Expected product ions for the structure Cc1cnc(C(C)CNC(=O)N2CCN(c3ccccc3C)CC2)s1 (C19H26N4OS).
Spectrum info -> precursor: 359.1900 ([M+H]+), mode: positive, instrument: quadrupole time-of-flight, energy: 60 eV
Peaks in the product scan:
183.0599 (16)
177.1399 (4)
140.0540 (100)
134.0975 (20)
127.0460 (30)
126.0382 (26)
120.0813 (3)
119.0739 (8)
118.0660 (5)
112.0225 (24)
100.0222 (4)
73.0114 (11)
CCS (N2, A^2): 194.6
